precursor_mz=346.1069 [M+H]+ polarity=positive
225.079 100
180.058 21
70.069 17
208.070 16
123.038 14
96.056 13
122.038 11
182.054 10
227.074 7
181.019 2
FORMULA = C16H16ClN5O2
PRECURSOR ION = C16H17ClN5O2+
RDBE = 11
SMILES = O=C(Nc1ccncn1)NC1CCCN(c2ccccc2Cl)C1=O
INSTRUMENT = Bruker timsTOF Pro 2
COLLISION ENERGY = stepped 20/40/60 eV
CCS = 249.4
